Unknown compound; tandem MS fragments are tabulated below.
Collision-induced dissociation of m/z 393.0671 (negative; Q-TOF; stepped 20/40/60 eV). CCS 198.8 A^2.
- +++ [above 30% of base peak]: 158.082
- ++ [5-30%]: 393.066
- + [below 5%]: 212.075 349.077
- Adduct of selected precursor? [M-H]-
- Which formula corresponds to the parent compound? C18H19ClN2O4S
- Structural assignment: O=C(O)CN(C(=O)Cc1csc(-c2ccccc2Cl)n1)C1CCOCC1
